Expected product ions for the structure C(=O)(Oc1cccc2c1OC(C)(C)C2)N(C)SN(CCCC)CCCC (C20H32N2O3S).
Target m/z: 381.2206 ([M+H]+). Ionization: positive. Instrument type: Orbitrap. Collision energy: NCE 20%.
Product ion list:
{"mass": [76.021, 79.021, 118.068, 128.143, 160.115, 165.091, 195.048, 201.139, 222.113],
 "intensity": [10, 9, 100, 35, 70, 15, 6, 5, 5],
 "label": ["", "", "C5H12NS+", "C8H18N+", "C8H18NS+", "C10H13O2+", "", "", "C12H16NO3+"]}
